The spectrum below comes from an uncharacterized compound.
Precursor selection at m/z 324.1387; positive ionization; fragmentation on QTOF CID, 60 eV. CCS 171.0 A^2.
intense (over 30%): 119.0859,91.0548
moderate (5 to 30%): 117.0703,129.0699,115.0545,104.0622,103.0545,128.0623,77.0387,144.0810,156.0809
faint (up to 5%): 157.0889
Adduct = [M+H]+
Diagnostic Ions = 91.0548 = benzyl/tropylium, 77.0387 = phenyl
Formula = C15H21N3O3S
Rdbe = 7
Smiles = CCCn1c(CO)nnc1S(=O)(=O)Cc1c(C)cccc1C
